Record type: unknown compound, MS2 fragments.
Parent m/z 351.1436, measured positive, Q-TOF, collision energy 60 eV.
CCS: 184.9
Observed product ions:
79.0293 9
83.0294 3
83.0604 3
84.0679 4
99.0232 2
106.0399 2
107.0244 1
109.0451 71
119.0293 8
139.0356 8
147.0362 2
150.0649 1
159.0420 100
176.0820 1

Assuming [M+H]+, what neutral mass results? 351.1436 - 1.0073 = 350.1363 Da.
formula_candidates=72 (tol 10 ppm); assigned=C17H17F3N4O; error=+2.5 ppm; rdbe=10
Interpretation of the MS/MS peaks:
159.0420 C8H6F3+, loss of C9H12N4O
139.0356 C8H5F2+, loss of C9H13FN4O
119.0293 C8H4F+, loss of C9H14F2N4O
109.0451 C7H6F+, loss of C10H12F2N4O
84.0679 C4H8N2+, loss of C13H10F3N2O
79.0293 C4H3N2+, loss of C13H15F3N2O
Fragment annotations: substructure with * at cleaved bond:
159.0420 *Cc1ccc(C(F)(F)F)cc1
84.0679 *N1CCN(*)CC1
79.0293 *c1cnccn1
Assigned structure c1cc(CN2CCN(C(=O)c3cnccn3)CC2)ccc1C(F)(F)F; molecular formula C17H17F3N4O.
